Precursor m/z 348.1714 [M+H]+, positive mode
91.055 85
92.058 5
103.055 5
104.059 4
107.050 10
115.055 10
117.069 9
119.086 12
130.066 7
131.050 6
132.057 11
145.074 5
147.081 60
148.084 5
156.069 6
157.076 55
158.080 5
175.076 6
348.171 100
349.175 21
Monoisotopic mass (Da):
347.1634
What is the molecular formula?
C21H21N3O2
Total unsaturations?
13
What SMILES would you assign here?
c1(-n2ccnc2CNC(=O)C2(c3ccccc3OC)CC2)ccccc1
Chemical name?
1-(2-methoxyphenyl)-N-[(1-phenyl-1H-imidazol-2-yl)methyl]cyclopropane-1-carboxamide
Instrument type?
Bruker timsTOF Pro 2
Which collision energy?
20/40/60 eV combined
CCS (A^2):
183.7
